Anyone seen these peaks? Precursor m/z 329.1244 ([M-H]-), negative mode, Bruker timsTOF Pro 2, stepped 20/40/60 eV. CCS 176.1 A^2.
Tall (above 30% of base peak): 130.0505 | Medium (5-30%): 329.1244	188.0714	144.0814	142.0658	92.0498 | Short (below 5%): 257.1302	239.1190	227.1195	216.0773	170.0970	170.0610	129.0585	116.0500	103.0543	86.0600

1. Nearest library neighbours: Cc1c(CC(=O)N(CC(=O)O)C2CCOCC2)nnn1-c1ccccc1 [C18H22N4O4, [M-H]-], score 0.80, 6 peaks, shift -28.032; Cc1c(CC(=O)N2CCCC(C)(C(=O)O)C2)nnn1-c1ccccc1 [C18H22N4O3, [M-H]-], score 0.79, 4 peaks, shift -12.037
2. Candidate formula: C16H18N4O4
3. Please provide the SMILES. Cc1c(CC(=O)N2CCOCC2C(=O)O)nnn1-c1ccccc1
